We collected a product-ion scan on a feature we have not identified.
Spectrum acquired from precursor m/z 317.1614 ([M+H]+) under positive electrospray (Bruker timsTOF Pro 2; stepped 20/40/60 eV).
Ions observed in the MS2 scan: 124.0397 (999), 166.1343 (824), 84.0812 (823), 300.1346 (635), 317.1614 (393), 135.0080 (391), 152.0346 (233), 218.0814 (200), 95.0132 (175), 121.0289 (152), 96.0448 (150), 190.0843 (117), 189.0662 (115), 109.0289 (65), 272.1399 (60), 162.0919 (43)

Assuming [M+H]+, subtracting the adduct gives 317.1614 - 1.0073 = 316.1541 Da for the neutral.
Candidates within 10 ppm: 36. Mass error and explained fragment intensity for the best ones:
C16H20N4O3 +1.8 ppm, 98%
C11H21ClN8O +4.6 ppm, 85%
C10H21N8O2P +5.1 ppm, 83%
On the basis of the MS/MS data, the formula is C16H20N4O3 (+1.8 ppm; 9 rings and double bonds).
Diagnostic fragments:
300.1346 C16H18N3O3+, loss of ammonia (H3N)
218.0814 C12H12NO3+, loss of C4H9N3
166.1343 C9H16N3+, loss of C7H5NO3
152.0346 C7H6NO3+, loss of C9H15N3
135.0080 C7H3O3+, loss of C9H18N4
124.0397 C6H6NO2+, loss of C10H15N3O
121.0289 C7H5O2+, loss of C9H16N4O
95.0132 C5H3O2+, loss of C11H18N4O
84.0812 C5H10N+, loss of C11H11N3O3; tetrahydropyridinium (piperidine type)
Pretty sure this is 2-{3-[3-(4-methyl-1H-pyrazol-1-yl)piperidine-1-carbonyl]furan-2-yl}acetamide, C16H20N4O3, SMILES Cc1cnn(C2CCCN(C(=O)c3ccoc3CC(N)=O)C2)c1.
